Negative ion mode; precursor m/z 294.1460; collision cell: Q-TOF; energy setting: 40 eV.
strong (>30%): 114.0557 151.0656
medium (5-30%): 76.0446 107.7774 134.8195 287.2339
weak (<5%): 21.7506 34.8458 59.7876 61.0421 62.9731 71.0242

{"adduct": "[M-H]-", "formula": "C14H21N3O4", "smiles": "CC(C)(C)c1noc(CCC(=O)N2CCC(C(=O)O)C2)n1"}
